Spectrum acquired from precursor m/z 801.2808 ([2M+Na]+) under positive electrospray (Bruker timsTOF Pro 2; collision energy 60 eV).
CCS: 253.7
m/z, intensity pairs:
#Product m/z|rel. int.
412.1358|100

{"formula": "C18H22F3NO5"}
